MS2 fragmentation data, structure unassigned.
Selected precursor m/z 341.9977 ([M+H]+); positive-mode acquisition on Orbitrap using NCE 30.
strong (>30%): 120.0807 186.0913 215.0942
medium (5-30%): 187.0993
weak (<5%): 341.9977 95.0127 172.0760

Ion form [M+H]+; neutral M computed as 341.9977 - 1.0073 = 340.9904.
The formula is C13H12INO2 (-2.5 ppm, RDBE 8).
Fragments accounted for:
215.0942 C13H13NO2+, loss of an iodine radical (I)
187.0993 C12H13NO+, loss of CIO
186.0913 C12H12NO+, loss of CHIO
120.0807 C8H10N+, loss of C5H3IO2
95.0127 C5H3O2+, loss of C8H10IN
Fragment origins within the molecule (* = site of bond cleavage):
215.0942 *c1cc(C)c(NC(=O)c2ccco2)cc1C
120.0807 *Nc1cc(C)c(*)cc1C
95.0127 *C(=O)c1ccco1
The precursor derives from N-(4-iodo-2,5-dimethylphenyl)-2-furamide (C13H12INO2), SMILES Cc1cc(NC(=O)c2ccco2)c(C)cc1I.
Remember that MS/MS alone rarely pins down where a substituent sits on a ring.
